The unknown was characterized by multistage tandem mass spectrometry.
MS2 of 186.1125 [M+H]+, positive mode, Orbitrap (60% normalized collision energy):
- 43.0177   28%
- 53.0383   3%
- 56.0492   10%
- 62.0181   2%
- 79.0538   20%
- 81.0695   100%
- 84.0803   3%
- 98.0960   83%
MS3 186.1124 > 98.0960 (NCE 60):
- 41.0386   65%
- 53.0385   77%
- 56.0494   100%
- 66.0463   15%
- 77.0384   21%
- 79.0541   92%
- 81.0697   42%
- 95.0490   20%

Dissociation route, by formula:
C9H16NO3+ -(C3H4O3)-> C6H12N+
- Molecular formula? C9H15NO3
- Compound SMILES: CC(=O)NC(C(=O)O)C1CCCC1
- What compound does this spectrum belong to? 2-acetamido-2-cyclopentylacetic acid
